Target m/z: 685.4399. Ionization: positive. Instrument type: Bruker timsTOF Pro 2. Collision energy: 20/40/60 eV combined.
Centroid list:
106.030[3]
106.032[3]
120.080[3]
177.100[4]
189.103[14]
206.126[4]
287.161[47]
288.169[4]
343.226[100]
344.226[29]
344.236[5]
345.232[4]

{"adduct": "[2M+H]+", "formula": "C18H26N6O", "smiles": "CC(C)(C)n1cc(CNC2CCN(C(=O)c3ccncc3)CC2)nn1"}
